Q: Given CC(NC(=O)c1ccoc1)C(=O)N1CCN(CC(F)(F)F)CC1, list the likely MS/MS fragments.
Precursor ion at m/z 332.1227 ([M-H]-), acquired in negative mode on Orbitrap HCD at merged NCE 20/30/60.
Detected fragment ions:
strong (>30%): 164.035 [C8H6NO3-] 332.123 [C14H17F3N3O3-]
medium (5-30%): 41.998 [CNO-] 67.018 [C4H3O-] 108.045 [C6H6NO-] 127.067 [C6H8FN2-] 129.047 136.040 [C7H6NO2-] 207.077 [C10H11N2O3-] 312.116 [C14H16F2N3O3-]
weak (<5%): 68.995 [CF3-] 178.097 203.046 [C10H7N2O3-] 264.097 [C10H13F3N3O2-]
